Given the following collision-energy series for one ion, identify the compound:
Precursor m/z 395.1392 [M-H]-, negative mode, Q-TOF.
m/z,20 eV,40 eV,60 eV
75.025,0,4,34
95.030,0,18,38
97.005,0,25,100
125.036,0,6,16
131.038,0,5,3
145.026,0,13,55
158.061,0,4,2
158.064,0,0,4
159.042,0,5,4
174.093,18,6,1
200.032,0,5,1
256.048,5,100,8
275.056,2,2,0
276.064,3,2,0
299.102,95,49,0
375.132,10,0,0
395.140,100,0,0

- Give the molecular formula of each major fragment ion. 299.102 C14H14F3N2O2-, 256.048 C11H7F3N2O2-, 174.093 C11H12NO-, 145.026 C7H4F3-, 95.030 C6H4F-, 75.025 C6H3-
- Predicted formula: C20H20F4N2O2
- Canonical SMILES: CC(C)C(NC(=O)c1ccccc1F)C(=O)NCc1cccc(C(F)(F)F)c1
